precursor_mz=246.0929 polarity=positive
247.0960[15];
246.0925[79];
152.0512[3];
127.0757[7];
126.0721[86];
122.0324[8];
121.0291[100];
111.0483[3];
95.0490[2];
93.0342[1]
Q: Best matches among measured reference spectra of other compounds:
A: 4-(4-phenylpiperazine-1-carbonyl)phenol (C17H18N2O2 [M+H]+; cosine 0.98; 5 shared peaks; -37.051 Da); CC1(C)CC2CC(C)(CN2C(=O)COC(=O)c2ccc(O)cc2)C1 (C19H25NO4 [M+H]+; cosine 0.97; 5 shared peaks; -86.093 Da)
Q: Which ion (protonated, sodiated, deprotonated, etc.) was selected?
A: [M+H]+
Q: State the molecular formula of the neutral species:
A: C14H12FNO2
Q: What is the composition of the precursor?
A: C14H13FNO2+
Q: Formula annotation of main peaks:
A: 126.0721 C7H9FN+, 121.0291 C7H5O2+
Q: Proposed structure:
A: Cc1ccc(NC(=O)c2ccccc2O)cc1F
Q: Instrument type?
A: Bruker timsTOF Pro 2
Q: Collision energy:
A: 20 eV
Q: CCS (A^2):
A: 152.9
